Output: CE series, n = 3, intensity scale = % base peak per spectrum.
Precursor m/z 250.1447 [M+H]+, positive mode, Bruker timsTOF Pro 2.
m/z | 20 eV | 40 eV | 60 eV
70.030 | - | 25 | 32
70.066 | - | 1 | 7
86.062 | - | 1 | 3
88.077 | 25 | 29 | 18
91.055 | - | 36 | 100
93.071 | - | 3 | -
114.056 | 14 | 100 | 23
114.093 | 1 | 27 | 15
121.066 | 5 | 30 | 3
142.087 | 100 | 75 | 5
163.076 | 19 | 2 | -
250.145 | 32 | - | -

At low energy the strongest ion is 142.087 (C7H12NO2+), but at high energy 91.055 (C7H7+) outgrows it.
1. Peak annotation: 163.076 C10H11O2+, 142.087 C7H12NO2+, 121.066 C8H9O+, 114.093 C6H12NO+, 114.056 C5H8NO2+, 91.055 C7H7+, 88.077 C4H10NO+, 70.030 C3H4NO+
2. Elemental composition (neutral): C14H19NO3
3. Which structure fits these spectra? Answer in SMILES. Cc1ccccc1OCCC(=O)N1CCOCC1
4. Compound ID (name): 3-(2-methylphenoxy)-1-(morpholin-4-yl)propan-1-one
